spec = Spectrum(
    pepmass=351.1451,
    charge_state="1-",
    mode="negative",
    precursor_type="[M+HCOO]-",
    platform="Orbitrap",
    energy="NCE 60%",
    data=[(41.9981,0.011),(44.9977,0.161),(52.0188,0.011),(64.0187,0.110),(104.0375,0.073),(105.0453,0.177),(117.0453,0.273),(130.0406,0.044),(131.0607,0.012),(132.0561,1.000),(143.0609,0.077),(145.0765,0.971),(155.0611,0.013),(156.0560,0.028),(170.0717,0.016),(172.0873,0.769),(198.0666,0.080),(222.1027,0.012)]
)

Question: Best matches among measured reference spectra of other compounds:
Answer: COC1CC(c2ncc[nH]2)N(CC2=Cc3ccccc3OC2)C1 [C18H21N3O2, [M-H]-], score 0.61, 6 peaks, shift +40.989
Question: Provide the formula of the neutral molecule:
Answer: C18H18N4O
Question: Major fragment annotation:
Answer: 172.0873 C10H10N3-, 145.0765 C9H9N2-, 132.0561 C7H6N3-, 117.0453 C7H5N2-, 105.0453 C6H5N2-
Question: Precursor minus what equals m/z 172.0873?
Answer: C9H9NO3
Question: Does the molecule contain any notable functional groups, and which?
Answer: lactam; nitrile; benzene ring; pyridine
Question: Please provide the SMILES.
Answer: Cc1cc(NC2CCC(=O)NC2c2ccccc2)ncc1C#N
